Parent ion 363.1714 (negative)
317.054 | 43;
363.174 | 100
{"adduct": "[M+Cl]-", "candidate_formulas": "C9H26ClFN10 (+1.7 ppm), C19H27F3O (+1.8 ppm), C17H24N6O (+2.6 ppm), C19H30F2S (-5.0 ppm); 12 CHNOPSFCl formulas within 5 ppm", "formula": "C17H24N6O", "instrument": "Orbitrap ID-X", "collision_energy": "merged NCE 15/20/60"}
